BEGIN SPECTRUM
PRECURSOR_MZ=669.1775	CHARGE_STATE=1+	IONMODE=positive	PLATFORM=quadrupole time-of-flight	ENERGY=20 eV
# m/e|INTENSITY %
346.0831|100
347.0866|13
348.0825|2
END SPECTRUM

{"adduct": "[2M+Na]+", "formula": "C14H17N3O4S", "fragments": "346.0831 C14H17N3NaO4S+"}
